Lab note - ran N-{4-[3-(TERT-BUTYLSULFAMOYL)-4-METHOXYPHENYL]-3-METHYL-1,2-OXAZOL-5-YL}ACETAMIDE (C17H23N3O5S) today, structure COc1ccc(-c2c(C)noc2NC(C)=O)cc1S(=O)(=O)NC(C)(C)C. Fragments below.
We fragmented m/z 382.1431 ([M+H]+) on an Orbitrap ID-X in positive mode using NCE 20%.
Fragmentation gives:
{"peaks": {"267.0435": [100, "C11H11N2O4S+"], "323.1060": [37, "C15H19N2O4S+"], "285.0543": 28, "162.0549": 18, "340.1325": [18, "C15H22N3O4S+"], "284.0701": [13, "C11H14N3O4S+"], "268.0276": 11, "327.0643": 10, "326.0807": [9, "C13H16N3O5S+"], "203.0814": [9, "C11H11N2O2+"], "186.0550": [8, "C11H8NO2+"], "204.0894": [8, "C11H12N2O2+"]}}
